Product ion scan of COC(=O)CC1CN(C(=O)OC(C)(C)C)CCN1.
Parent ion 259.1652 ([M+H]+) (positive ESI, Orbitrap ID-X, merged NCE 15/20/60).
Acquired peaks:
> 159.1128;999 = C7H15N2O2+
> 203.1028;995 = C8H15N2O4+
> 85.0757;985 = C4H9N2+
> 57.0697;264 = C4H9+
> 56.0492;187 = C3H6N+
> 99.0438;120 = C5H7O2+
> 129.0657;98 = C5H9N2O2+
> 83.0600;87 = C4H7N2+
> 143.0815;27 = C6H11N2O2+
> 127.0865;24 = C6H11N2O+
> 44.0493;22 = C2H6N+
> 259.1656;20 = C12H23N2O4+
